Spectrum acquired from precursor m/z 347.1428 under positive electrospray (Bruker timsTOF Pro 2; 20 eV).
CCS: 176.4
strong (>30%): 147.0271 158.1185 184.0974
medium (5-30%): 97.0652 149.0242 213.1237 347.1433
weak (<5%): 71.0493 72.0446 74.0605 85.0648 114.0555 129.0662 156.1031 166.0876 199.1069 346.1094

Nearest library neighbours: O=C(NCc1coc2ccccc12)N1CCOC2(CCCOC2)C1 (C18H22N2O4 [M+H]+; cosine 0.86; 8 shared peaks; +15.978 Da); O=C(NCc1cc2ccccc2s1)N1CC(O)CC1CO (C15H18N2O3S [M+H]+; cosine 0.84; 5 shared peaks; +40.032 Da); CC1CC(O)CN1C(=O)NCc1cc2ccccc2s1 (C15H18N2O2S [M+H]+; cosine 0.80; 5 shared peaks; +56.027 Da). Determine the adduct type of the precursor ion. [M+H]+. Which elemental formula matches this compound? C18H22N2O3S. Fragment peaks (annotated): 213.1237 C10H17N2O3+, 184.0974 C9H14NO3+, 158.1185 C8H16NO2+, 147.0271 C9H7S+, 114.0555 C5H8NO2+, 97.0652 C6H9O+. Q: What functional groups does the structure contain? urea, benzene ring, morpholine, thiophene. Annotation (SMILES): O=C(NCc1csc2ccccc12)N1CCOC(C2CCCO2)C1. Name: N-[(1-benzothiophen-3-yl)methyl]-2-(oxolan-2-yl)morpholine-4-carboxamide.
